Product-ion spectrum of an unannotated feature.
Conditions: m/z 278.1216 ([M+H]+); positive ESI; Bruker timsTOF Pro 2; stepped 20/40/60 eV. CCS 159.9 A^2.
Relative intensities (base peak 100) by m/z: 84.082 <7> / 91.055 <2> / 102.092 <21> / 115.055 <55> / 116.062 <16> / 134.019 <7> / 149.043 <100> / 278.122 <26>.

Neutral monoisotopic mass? 277.1136. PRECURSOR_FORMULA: C15H20NO2S+. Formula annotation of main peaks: 149.043 C9H9S+; 115.055 C9H7+; 102.092 C5H12NO+. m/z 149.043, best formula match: C9H9S+. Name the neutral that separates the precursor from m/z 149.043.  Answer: C6H11NO2. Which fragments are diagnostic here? 91.055 = benzyl/tropylium. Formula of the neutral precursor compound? C15H19NO2S. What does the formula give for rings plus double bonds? 7. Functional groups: amide, alcohol, thioether, benzene ring, pyrrolidine. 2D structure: N1(C(=O)C2SCCc3ccccc32)CCCC1CO.
